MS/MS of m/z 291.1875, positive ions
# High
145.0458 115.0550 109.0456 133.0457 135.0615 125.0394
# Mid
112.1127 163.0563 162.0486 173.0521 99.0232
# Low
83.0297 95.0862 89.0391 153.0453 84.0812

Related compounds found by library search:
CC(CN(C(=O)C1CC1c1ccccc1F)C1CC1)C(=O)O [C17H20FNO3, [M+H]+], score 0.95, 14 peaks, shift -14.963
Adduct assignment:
[M+H]+
Formula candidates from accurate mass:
C14H24F2N2O2 (-1.2 ppm), C17H23FN2O (+2.7 ppm), C16H28ClFO (-3.6 ppm), C14H27FN2OS (-8.9 ppm); 13 CHNOPSFCl formulas within 10 ppm
What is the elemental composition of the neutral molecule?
C17H23FN2O
Product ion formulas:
163.0563 C10H8FO+, 162.0486 C10H7FO+, 145.0458 C10H6F+, 135.0615 C9H8F+, 133.0457 C9H6F+, 112.1127 C7H14N+, 109.0456 C7H6F+, 99.0232 C8H3+
Identify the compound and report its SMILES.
C1(C)CCCN(C(=O)C2CC2c2cccc(F)c2)C1CN
Instrument:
Bruker timsTOF Pro 2
Which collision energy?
60 eV
Collision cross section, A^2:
177.8
